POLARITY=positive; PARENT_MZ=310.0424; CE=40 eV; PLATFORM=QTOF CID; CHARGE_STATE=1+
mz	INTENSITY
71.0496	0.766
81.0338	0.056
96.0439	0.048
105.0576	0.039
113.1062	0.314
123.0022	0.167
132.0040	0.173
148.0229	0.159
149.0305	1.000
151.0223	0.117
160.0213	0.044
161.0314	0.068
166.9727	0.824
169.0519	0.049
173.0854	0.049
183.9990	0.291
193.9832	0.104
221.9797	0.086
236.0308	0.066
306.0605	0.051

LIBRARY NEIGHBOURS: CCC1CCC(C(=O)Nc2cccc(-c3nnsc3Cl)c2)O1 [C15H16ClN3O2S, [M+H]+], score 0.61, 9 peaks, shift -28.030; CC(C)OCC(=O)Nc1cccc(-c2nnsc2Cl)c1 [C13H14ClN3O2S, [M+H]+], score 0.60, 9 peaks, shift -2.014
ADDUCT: [M+H]+
CANDIDATE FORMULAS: C17H9FNO2P (-1.2 ppm), C12H17Cl2NO2S (-1.9 ppm), C13H12ClN3O2S (+4.0 ppm), C10H10ClF2N3O4 (+7.6 ppm); 73 CHNOPSFCl formulas within 10 ppm
FORMULA: C13H12ClN3O2S
FRAGMENTS: 173.0854 C11H11NO+; 81.0338 C5H5O+; 71.0496 C4H7O+
SMILES: O=C(Nc1cccc(-c2nnsc2Cl)c1)C1CCCO1
